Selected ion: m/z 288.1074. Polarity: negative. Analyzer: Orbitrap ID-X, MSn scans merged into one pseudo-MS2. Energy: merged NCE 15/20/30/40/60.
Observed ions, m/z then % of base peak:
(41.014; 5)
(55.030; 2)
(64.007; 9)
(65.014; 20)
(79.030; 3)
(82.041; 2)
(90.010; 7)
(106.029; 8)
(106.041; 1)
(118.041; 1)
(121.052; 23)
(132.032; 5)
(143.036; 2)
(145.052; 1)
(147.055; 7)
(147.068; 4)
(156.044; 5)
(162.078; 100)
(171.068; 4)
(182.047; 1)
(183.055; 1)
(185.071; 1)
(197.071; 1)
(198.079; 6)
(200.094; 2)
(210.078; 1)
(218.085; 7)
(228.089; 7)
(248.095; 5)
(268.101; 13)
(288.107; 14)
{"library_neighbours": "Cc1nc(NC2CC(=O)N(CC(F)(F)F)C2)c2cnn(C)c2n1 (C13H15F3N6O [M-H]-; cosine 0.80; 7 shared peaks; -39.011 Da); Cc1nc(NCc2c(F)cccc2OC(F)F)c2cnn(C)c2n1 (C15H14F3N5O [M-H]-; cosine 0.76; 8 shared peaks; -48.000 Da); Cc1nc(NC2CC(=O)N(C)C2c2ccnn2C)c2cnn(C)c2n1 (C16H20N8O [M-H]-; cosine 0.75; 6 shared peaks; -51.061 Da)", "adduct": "[M-H]-", "candidate_formulas": "C11H14F3N5O (-1.3 ppm), C7H20ClN5O5 (-2.1 ppm), C8H21ClFN5OS (+2.6 ppm); 12 CHNOPSFCl formulas within 5 ppm", "formula": "C11H14F3N5O", "fragments": "268.101 C11H12F2N5O-; 228.089 C11H10N5O-; 162.078 C7H8N5-", "rdbe": "6", "smiles": "Cc1nc(NC(CO)CC(F)(F)F)c2cnn(C)c2n1"}
